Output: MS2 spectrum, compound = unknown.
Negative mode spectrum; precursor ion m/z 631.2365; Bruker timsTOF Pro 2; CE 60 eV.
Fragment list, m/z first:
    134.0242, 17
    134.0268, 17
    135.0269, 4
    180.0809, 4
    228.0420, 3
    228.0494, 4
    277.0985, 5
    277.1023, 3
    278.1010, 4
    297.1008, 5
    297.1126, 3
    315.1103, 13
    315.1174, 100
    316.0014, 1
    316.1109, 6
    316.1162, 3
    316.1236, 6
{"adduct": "[2M-H]-", "formula": "C17H17FN2O3", "smiles": "O=C(Nc1ccccc1O)c1ccc(N2CCOCC2)c(F)c1"}
